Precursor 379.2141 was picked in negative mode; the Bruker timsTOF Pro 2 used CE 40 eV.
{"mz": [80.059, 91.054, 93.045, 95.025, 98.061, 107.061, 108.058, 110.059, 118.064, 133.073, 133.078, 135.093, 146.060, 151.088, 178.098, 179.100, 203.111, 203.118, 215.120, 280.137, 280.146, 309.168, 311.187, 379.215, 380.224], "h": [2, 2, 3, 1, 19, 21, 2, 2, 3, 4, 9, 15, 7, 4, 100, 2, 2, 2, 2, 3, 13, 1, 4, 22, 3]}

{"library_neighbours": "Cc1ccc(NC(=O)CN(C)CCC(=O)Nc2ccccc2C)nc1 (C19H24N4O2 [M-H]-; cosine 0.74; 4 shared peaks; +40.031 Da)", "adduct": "[M-H]-", "candidate_formulas": "C22H28N4O2 (+0.4 ppm), C12H26F2N10O2 (+1.4 ppm), C15H33N4O5P (+6.6 ppm), C20H27F3N4 (+6.8 ppm); 42 CHNOPSFCl formulas within 10 ppm", "formula": "C22H28N4O2", "fragments": "280.146 C17H18N3O-; 178.098 C9H12N3O-; 135.093 C8H11N2-; 107.061 C6H7N2-; 98.061 C5H8NO-", "smiles": "CC1CCc2n[nH]cc2C1C(=O)NCc1ccccc1CN(C)C(=O)C1CC1"}
